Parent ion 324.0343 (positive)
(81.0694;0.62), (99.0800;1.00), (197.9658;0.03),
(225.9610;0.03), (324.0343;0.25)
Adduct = [M+H]+
Formula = C13H14BrN3O2
Smiles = C1CC(c2nc(-c3ccc(Br)cn3)no2)OC1(C)C
Instrument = Orbitrap ID-X
Collision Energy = NCE 20%
